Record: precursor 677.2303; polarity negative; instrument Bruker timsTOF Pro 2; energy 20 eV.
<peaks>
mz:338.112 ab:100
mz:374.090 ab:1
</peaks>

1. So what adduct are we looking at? [2M-H]-
2. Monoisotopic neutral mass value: 339.1195
3. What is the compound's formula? C16H16F3N3O2
4. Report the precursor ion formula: C32H31F6N6O4-
5. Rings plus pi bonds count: 9
